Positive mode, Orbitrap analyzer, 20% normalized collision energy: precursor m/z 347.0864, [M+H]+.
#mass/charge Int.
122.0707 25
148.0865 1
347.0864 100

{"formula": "C16H19BrN4", "fragments": "122.0707 C6H8N3+", "smiles": "Brc1ccc(CCN2CCN(c3ccncn3)CC2)cc1"}
